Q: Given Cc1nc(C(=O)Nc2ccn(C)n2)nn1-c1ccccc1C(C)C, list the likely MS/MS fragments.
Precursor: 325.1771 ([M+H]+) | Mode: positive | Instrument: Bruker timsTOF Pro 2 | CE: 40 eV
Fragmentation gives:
m/z (Th);relative abundance;label
91.0544;17.7;C7H7+
119.0608;7.8;
131.0860;4.0;
158.0929;18.2;
170.0715;5.0;C10H8N3+
202.1344;11.1;C12H16N3+
228.1141;100.0;C13H14N3O+
307.1673;57.5;C17H19N6+
CCS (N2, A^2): 184.5
